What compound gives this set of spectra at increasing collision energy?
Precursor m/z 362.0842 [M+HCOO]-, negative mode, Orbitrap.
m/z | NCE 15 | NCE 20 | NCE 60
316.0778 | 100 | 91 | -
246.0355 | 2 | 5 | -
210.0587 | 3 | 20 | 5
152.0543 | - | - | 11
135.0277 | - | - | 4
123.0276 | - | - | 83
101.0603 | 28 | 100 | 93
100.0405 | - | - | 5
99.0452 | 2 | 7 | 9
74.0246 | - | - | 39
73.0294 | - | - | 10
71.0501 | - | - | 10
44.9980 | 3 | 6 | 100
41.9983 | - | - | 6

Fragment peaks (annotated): 316.0778 C14H19ClNO3S-; 210.0587 C10H12NO2S-; 152.0543 C8H10NS-; 123.0276 C7H7S-; 101.0603 C5H9O2-; 74.0246 C2H4NO2-; 71.0501 C4H7O-. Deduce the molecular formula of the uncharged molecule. C14H20ClNO3S. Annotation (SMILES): O=C(NCCCCc1ccc(Cl)s1)C(O)C1(O)CCC1.
